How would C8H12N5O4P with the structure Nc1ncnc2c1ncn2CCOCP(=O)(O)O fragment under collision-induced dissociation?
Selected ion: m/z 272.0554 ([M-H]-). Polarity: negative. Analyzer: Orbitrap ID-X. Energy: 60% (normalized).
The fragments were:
m/z,intensidad,asignación
62.9636,0.25,O2P-
92.0248,0.06,
107.0357,0.25,
134.0465,1.00,
